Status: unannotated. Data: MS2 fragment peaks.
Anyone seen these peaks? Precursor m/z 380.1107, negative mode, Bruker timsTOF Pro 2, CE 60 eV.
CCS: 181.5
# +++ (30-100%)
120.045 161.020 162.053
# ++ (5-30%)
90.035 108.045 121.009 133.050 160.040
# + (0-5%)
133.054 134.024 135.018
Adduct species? [M-H]-. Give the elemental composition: C19H18F3NO4. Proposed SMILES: O=C1CCc2ccc(OCC(O)COc3ccccc3C(F)(F)F)cc2N1.
